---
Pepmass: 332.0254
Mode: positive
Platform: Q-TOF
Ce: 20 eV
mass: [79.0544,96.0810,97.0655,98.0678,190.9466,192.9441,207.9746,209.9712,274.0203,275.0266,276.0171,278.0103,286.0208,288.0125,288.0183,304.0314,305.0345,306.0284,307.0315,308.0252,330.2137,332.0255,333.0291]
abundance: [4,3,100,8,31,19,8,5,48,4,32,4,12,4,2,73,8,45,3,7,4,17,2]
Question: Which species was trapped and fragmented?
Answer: [M+H-NH3]+
Question: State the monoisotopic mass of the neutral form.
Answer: 348.0444
Question: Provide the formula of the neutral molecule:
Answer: C14H15Cl2FN2O3
Question: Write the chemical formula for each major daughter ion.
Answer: 304.0314 C13H13Cl2FNO2+; 274.0203 C12H11Cl2FNO+; 97.0655 C6H9O+
Question: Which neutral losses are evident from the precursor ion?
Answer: CO (carbon monoxide) to 304.0314
Question: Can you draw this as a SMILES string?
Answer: NC(=O)C1(CNC(=O)c2cc(F)c(Cl)cc2Cl)CCOCC1
